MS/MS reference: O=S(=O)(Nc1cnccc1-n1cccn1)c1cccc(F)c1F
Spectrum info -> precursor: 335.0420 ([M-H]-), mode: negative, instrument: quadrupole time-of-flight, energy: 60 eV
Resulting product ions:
[(157.0520,100) (113.0215,45) (132.0570,31) (93.0142,28) (131.0492,10) (224.0613,9) (129.0159,8) (109.0086,4) (204.0564,4) (156.0443,3) (183.0365,3) (73.0076,3)]
Collision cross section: 165.6
